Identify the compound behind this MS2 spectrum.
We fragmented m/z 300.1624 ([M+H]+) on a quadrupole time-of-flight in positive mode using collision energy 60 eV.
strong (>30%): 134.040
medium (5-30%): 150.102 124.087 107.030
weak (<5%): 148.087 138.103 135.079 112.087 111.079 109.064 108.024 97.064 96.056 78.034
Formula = C16H18FN5
Groups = secondary amine, nitrile, benzene ring, aryl fluoride
Smiles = CCc1nc2n(n1)CC(NCc1ccc(C#N)cc1F)CC2
Name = 4-[({2-ethyl-5H,6H,7H,8H-[1,2,4]triazolo[1,5-a]pyridin-6-yl}amino)methyl]-3-fluorobenzonitrile
